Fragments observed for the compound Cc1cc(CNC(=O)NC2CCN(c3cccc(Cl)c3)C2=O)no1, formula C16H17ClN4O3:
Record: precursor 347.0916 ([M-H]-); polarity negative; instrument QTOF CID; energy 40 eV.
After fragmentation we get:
m=82.0297 h=999 [C4H4NO-]
m=138.0447 h=24
m=192.0192 h=61
m=262.0751 h=35
